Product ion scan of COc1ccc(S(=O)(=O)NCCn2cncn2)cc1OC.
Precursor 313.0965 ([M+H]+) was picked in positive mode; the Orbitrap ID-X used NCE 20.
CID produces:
70.0398 113 (C2H4N3+), 109.0647 127 (C7H9O+), 137.0596 211 (C8H9O2+), 138.0674 53 (C8H10O2+), 175.0285 111 (C4H7N4O2S+), 219.0323 214, 244.0639 999 (C10H14NO4S+), 313.0967 916 (C12H17N4O4S+)
